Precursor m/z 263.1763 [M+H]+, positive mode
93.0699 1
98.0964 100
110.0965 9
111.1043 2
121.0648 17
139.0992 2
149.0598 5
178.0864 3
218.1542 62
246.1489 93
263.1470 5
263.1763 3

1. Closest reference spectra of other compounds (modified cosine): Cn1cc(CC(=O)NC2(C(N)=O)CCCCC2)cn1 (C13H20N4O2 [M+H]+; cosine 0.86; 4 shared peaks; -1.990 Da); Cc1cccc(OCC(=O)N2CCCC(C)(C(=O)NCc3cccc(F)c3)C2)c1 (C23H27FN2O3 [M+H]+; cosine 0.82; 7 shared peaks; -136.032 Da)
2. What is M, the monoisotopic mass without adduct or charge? 262.1681
3. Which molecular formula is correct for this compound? C15H22N2O2
4. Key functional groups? amide, primary amine, benzene ring, piperidine
5. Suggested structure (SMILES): c1ccc(OCC(=O)N2CCC(C)CC2)cc1CN
6. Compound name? {3-[2-(4-methylpiperidin-1-yl)-2-oxoethoxy]benzyl}amine
7. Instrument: Orbitrap ID-X
8. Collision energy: NCE 20%
